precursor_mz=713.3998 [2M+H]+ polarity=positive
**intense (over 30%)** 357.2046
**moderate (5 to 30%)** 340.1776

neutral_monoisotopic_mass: 356.1961. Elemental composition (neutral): C18H24N6O2. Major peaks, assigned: 357.2046 C18H25N6O2+, 340.1776 C18H22N5O2+. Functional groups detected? amide. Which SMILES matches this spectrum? CC1c2nnc(C3CCCC3)n2CCN1C(=O)c1cc(C(N)=O)cn1C. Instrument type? Bruker timsTOF Pro 2. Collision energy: 40 eV. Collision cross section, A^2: 257.0.
